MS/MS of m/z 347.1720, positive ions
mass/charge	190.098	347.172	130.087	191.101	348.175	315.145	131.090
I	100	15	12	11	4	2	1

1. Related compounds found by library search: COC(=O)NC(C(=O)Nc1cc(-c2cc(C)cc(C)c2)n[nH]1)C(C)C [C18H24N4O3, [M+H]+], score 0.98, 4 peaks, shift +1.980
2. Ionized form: [M+H]+
3. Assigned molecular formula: C17H22N4O4
4. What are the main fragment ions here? 190.098 C10H12N3O+, 130.087 C6H12NO2+
5. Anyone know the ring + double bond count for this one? 9
6. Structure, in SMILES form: COC(=O)NC(C(=O)Nc1cc(-c2ccccc2OC)n[nH]1)C(C)C
7. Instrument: Bruker timsTOF Pro 2
8. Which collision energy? 20 eV
9. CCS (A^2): 187.6
